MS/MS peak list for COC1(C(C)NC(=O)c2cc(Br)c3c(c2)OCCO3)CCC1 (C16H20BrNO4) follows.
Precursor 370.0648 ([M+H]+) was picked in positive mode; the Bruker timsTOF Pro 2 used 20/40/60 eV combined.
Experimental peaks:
156.929|15 C5H2BrO+; 156.966|3 C6H6Br+; 184.924|20 C6H2BrO2+; 212.955|10 C8H6BrO2+; 240.951|100 C9H6BrO3+; 338.039|32 C15H17BrNO3+; 370.065|5 C16H21BrNO4+
